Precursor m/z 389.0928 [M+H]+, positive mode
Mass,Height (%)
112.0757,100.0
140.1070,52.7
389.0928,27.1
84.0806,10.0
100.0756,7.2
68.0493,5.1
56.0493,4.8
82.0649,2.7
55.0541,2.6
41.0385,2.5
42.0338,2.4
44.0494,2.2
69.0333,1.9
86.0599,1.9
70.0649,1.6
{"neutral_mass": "388.0860", "candidate_formulas": "C16H21ClN2O5S (-1.2 ppm), C16H18ClF5O3 (-2.4 ppm), C15H10F6N6 (-4.1 ppm); 91 CHNOPSFCl formulas within 5 ppm", "formula": "C16H21ClN2O5S", "precursor_ion": "C16H22ClN2O5S+", "fragments": "140.1070 C8H14NO+; 112.0757 C6H10NO+; 84.0806 C5H10N+", "smiles": "Cc1c(Cl)cc(C(=O)O)cc1S(=O)(=O)NCC1(N2CCOCC2)CC1", "instrument": "Orbitrap ID-X", "collision_energy": "NCE 20/45/60 merged"}
